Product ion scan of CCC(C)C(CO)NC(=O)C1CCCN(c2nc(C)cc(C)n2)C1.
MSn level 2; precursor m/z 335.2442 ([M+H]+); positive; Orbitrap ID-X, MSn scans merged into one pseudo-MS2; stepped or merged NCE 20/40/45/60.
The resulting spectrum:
125.071: 0.121 = C6H9N2O+;
136.087: 0.195 = C7H10N3+;
162.103: 0.345 = C9H12N3+;
168.138: 0.086 = C10H18NO+;
190.134: 0.957 = C11H16N3+;
218.129: 0.323 = C12H16N3O+;
317.233: 0.144 = C18H29N4O+;
335.244: 1.000 = C18H31N4O2+
